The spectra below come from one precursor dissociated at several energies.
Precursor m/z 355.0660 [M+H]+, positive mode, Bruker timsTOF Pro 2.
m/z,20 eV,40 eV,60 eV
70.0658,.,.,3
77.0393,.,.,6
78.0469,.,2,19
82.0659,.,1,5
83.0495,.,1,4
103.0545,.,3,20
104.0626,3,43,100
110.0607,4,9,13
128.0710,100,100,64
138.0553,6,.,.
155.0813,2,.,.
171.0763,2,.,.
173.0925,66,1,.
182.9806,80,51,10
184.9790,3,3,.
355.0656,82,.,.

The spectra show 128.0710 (C6H10NO2+) as the strongest signal at low energy, with 104.0626 (C8H8+) taking its place at high energy.
{"fragments": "182.9806 C8H8Br+; 173.0925 C7H13N2O3+; 128.0710 C6H10NO2+; 110.0607 C6H8NO+; 104.0626 C8H8+; 103.0545 C8H7+; 78.0469 C6H6+", "formula": "C15H19BrN2O3", "smiles": "C(C)(NC(=O)CN1CCC(C(=O)O)C1)c1ccc(Br)cc1"}
